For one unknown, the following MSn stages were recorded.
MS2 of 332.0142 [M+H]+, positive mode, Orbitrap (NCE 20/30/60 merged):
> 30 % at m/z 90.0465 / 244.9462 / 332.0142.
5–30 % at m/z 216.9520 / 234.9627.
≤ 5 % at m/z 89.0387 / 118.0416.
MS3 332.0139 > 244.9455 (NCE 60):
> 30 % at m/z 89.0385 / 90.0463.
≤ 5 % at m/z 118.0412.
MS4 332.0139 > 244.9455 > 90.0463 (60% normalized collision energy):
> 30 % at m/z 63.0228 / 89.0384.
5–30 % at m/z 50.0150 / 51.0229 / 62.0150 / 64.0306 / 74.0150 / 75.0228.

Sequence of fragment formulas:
C12H15INO2+ -(C4H9NO)-> C8H6IO+ -(CIO)-> C7H6+
formula: C12H14INO2
smiles: N1(C(=O)c2ccc(C)c(I)c2)CCOCC1
name: 4-(3-iodo-4-methylbenzoyl)morpholine
